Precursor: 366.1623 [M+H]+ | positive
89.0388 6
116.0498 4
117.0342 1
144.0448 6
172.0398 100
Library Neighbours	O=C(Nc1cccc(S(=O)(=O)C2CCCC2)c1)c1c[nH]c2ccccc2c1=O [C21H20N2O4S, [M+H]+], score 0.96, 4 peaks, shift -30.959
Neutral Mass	365.1540
Formula	C21H20FN3O2
Smiles	O=C(c1ccc(-c2cnco2)cc1)N1CCC(Nc2ccc(F)cc2)CC1
Instrument	Bruker timsTOF Pro 2
Collision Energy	40 eV
Ccs	191.6
